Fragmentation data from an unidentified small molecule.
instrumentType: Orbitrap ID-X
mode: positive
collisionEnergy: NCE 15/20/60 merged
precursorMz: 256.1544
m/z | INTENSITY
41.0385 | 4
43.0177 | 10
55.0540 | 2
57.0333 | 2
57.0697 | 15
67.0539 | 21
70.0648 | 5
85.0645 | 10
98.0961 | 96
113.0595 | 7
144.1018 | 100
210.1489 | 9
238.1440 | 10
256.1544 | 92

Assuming [M+H]+, subtracting the adduct gives 256.1544 - 1.0073 = 255.1471 Da for the neutral.
6 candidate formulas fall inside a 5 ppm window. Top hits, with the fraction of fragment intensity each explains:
C13H21NO4 +0.3 ppm, 100%
C11H23F2NOS +1.1 ppm, 53%
C7H22N5O3P +4.3 ppm, 84%
C14H17N5 -5.0 ppm, 49%
We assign C13H21NO4, which fits the MS/MS peaks best (+0.3 ppm; RDBE = 4).
Taking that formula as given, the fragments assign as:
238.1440 C13H20NO3+, loss of water (H2O)
210.1489 C12H20NO2+, loss of formic acid (or H2O + CO) (CH2O2)
144.1018 C7H14NO2+, loss of C6H8O2
113.0595 C6H9O2+, loss of C7H13NO2
98.0961 C6H12N+, loss of C7H10O4
85.0645 C5H9O+, loss of C8H13NO3
67.0539 C5H7+, loss of C8H15NO4
57.0697 C4H9+, loss of C9H13NO4; butyl cation
43.0177 C2H3O+, loss of C11H19NO3
Assign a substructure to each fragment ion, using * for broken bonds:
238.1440 *C(=O)C1C(C)CCCN1C(=O)C1CCCOC1
210.1489 *C1C(C)CCCN1C(=O)C1CCCOC1
144.1018 *N1CCCC(C)C1C(=O)O
113.0595 *C(=O)C1CCCOC1
The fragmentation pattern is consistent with CC1CCCN(C(=O)C2CCCOC2)C1C(=O)O, formula C13H21NO4.
